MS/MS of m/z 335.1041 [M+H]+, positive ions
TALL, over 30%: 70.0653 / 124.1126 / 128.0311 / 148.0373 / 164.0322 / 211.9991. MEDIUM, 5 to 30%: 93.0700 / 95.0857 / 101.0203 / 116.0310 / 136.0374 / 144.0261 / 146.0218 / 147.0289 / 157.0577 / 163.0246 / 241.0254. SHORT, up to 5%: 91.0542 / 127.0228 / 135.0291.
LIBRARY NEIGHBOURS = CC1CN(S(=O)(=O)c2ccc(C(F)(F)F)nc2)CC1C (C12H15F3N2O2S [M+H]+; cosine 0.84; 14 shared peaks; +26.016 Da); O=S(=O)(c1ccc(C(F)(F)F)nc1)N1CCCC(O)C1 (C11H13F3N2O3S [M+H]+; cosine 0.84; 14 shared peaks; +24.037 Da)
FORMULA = C14H17F3N2O2S
FRAGMENTS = 211.9991 C6H5F3NO2S+, 148.0373 C6H5F3N+, 128.0311 C6H4F2N+, 124.1126 C8H14N+, 70.0653 C4H8N+
RDBE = 6
GROUPS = sulfonamide, pyridine, trifluoromethyl
SMILES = CN(CC1CC=CCC1)S(=O)(=O)c1ccc(C(F)(F)F)nc1
NAME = N-[(cyclohex-3-en-1-yl)methyl]-N-methyl-6-(trifluoromethyl)pyridine-3-sulfonamide
INSTRUMENT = Bruker timsTOF Pro 2
COLLISION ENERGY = 40 eV
CCS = 172.9
